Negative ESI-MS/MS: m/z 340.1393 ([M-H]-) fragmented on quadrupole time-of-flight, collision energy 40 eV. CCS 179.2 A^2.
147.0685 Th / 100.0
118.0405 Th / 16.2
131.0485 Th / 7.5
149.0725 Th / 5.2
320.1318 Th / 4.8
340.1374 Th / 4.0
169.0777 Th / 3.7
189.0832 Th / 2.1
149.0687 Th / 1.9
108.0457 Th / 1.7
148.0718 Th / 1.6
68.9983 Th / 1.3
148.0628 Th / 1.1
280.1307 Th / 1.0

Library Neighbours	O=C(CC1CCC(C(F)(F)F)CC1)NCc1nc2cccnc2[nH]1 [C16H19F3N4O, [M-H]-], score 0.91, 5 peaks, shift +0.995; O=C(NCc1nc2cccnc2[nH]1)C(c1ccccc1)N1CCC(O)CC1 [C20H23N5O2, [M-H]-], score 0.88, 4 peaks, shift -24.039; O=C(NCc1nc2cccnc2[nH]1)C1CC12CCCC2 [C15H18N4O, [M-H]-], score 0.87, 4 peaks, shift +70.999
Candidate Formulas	C15H18F3N5O (+0.7 ppm), C12H27N3O4S2 (+6.7 ppm), C15H23F4NOS (+8.6 ppm); 45 CHNOPSFCl formulas within 10 ppm
Formula	C15H18F3N5O
Fragments	320.1318 C15H16F2N5O-; 169.0777 C8H10FN2O-; 118.0405 C6H4N3-
Neutral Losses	FH (hydrogen fluoride) to 320.1318
Smiles	O=C(NCc1nc2cccnc2[nH]1)C1CCCN(CC(F)(F)F)C1
